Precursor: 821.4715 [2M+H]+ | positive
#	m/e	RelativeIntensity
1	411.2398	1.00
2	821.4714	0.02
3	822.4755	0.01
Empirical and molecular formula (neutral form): C23H30N4O3
Instrument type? Bruker timsTOF Pro 2
Collision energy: 20 eV
CCS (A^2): 285.4
